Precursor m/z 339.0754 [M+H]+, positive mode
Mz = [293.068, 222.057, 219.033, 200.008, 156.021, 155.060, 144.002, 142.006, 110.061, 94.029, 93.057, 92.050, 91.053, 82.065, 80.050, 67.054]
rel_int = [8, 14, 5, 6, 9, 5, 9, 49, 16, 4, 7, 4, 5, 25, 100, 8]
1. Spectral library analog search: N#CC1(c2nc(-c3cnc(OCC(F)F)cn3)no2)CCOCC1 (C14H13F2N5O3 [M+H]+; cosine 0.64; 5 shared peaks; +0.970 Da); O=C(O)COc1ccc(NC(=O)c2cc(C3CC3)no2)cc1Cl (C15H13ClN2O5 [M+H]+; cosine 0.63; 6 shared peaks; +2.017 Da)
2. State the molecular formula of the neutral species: C15H15ClN2O5
3. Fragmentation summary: 293.068 C14H14ClN2O3+; 219.033 C11H8ClN2O+; 156.021 C7H7ClNO+; 142.006 C6H5ClNO+; 110.061 C6H8NO+; 82.065 C5H8N+; 80.050 C5H6N+; 67.054 C5H7+
4. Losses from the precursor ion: CH2O2 (formic acid (or H2O + CO)) to 293.068
5. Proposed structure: N#CC1(C(=O)Nc2ccc(OCC(=O)O)c(Cl)c2)CCOCC1
6. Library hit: 2-[2-chloro-4-(4-cyanooxane-4-amido)phenoxy]acetic acid
7. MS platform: Bruker timsTOF Pro 2
8. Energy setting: 40 eV
9. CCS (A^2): 183.0
